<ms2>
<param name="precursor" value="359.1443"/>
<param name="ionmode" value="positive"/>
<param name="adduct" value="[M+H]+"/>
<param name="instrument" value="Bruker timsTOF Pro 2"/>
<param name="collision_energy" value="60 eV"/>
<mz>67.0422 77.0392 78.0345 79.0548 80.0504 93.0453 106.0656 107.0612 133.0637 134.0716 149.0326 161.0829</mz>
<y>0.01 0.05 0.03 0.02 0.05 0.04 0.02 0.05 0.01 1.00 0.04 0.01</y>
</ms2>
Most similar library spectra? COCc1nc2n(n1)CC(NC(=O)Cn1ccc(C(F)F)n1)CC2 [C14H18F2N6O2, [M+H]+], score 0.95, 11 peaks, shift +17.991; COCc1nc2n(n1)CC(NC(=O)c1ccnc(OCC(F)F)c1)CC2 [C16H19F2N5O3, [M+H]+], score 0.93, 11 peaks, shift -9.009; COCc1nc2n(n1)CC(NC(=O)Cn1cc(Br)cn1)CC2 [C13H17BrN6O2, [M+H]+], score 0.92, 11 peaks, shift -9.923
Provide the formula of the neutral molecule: C14H17F3N6O2
Determine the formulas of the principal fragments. 149.0326 C5H4F3N2+, 134.0716 C7H8N3+, 93.0453 C5H5N2+
Count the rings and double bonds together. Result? 8
What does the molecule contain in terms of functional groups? amide; methoxy; pyrazole; trifluoromethyl
Structure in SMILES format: COCc1nc2n(n1)CC(NC(=O)Cn1ccc(C(F)(F)F)n1)CC2
